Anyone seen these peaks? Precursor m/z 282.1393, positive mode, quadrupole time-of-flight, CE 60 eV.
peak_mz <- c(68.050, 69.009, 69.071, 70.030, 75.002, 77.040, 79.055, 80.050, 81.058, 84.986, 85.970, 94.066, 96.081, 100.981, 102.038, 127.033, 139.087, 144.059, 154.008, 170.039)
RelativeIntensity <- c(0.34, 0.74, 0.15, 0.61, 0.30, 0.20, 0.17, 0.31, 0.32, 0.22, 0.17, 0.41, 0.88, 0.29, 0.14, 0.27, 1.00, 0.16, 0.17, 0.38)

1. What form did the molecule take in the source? [M+H]+
2. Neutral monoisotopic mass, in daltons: 281.1310
3. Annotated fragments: 170.039 C6H8N3OS+, 139.087 C7H11N2O+, 96.081 C6H10N+, 94.066 C6H8N+, 81.058 C5H7N+, 70.030 C3H4NO+, 69.009 C2HN2O+, 68.050 C4H6N+
4. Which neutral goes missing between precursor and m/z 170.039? C6H12N2
5. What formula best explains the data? C12H19N5OS
6. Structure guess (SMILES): s1c(NC(=O)NCCN2CC=CC2)nnc1C(C)C
